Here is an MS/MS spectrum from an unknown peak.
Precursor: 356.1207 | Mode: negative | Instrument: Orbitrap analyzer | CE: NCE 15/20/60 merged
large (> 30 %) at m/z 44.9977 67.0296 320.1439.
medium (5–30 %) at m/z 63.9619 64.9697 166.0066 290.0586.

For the [M+Cl]- case the neutral comes to 356.1207 - 34.9694 = 321.1513 Da.
5 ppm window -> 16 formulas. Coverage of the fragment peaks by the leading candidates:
C16H23N3O2S +0.6 ppm, 95%
C15H25ClFNO3 +1.9 ppm, 65%
C13H24FN3O3S -2.9 ppm, 93%
C13H21F2N3O4 +4.0 ppm, 80%
C14H28NO3PS -4.5 ppm, 78%
Final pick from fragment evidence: C16H23N3O2S, at +0.6 ppm, RDBE 7.
Fragments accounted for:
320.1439 C16H22N3O2S-, loss of hydrogen chloride (ClH)
67.0296 C3H3N2-, loss of C13H20ClNO2S
64.9697 HO2S-, loss of C16H22ClN3
63.9619 O2S-, loss of C16H23ClN3
Structural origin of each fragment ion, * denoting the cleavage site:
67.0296 *n1ccnc1
Hence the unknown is Cc1cc(C)c(C)c(S(=O)(=O)NCCCn2ccnc2)c1C, corresponding to C16H23N3O2S.
